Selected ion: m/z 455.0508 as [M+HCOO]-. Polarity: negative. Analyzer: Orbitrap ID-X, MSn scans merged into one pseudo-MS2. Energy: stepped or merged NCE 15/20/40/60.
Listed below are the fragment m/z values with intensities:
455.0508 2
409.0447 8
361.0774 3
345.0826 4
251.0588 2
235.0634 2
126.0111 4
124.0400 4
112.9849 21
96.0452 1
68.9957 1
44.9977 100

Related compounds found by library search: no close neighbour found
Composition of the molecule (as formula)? C18H19ClN2O3S2
Which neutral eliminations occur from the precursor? CH2O2 (formic acid from the adduct) to 409.0447
What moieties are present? lactam, sulfone, tertiary amine, benzene ring, piperazine, thiophene, aryl chloride
Connectivity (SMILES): O=C1CN(CCc2cccs2)C2CS(=O)(=O)CC2N1c1ccc(Cl)cc1
